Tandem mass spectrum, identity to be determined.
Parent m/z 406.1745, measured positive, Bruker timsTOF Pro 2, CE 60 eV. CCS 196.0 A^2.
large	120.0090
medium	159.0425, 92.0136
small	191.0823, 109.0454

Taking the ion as [M+H]+, the neutral mass is 406.1745 - 1.0073 = 405.1672 Da.
Of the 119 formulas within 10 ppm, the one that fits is C21H22F3N3O2 (+2.0 ppm, RDBE 11).
Assigned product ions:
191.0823 C10H11N2O2+, loss of C11H12F3N
159.0425 C8H6F3+, loss of C13H17N3O2
120.0090 C6H2NO2+, loss of C15H21F3N2
92.0136 C5H2NO+, loss of C16H21F3N2O
Substructures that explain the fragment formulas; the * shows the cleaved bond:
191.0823 *C(=O)c1c[nH]c(C(=O)N2CCCC2)c1
159.0425 *Cc1ccc(C(F)(F)F)cc1
120.0090 *C(=O)c1c[nH]c(C(*)=O)c1
Result: N-cyclopropyl-5-(pyrrolidine-1-carbonyl)-N-{[4-(trifluoromethyl)phenyl]methyl}-1H-pyrrole-3-carboxamide | C21H22F3N3O2 | O=C(c1cc(C(=O)N(Cc2ccc(C(F)(F)F)cc2)C2CC2)c[nH]1)N1CCCC1
